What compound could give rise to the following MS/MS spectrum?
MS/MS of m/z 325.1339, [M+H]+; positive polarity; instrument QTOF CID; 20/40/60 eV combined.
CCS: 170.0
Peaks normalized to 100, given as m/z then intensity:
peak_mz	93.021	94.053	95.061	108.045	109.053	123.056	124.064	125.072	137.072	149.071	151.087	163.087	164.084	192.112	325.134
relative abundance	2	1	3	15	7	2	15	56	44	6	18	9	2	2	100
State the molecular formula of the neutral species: C14H20N4O3S. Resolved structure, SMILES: O(C)c1ccnc(N2CCN(S(=O)(=O)CCCC#N)CC2)c1.
